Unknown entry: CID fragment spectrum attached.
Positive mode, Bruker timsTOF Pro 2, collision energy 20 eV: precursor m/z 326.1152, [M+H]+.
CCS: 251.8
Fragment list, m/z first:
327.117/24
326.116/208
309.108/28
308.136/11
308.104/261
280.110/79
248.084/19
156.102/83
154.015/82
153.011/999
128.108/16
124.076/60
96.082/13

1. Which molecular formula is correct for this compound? C16H20ClNO4
2. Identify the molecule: 1-(4-chloro-2-methylbenzoyl)-3-(methoxymethyl)piperidine-3-carboxylic acid
3. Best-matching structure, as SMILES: COCC1(C(=O)O)CCCN(C(=O)c2ccc(Cl)cc2C)C1
